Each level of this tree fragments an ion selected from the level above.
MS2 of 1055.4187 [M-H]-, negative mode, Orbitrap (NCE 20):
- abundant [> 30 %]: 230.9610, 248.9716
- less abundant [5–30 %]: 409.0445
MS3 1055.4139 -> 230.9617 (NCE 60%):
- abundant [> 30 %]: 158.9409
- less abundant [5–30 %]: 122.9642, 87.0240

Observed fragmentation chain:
C52H73Cl2O18- -(C43H68O15)-> C9H5Cl2O3-
formula: C52H74Cl2O18
class: Macrolides and analogues
np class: Polyketides; Macrolides; Ansa macrolides
smiles: CCc1c(Cl)c(O)c(Cl)c(O)c1C(=O)OC1C(C)OC(OCC2=CC=CCC(O)C(C)=CC(CC)C(OC3OC(C)(C)C(OC(=O)C(C)C)C(O)C3O)C(C)=CC(C)=CCC(C(C)O)OC2=O)C(OC)C1O
name: Fidaxomicin
reported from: Dactylosporangium aurantiacum, Actinoplanes deccanensis
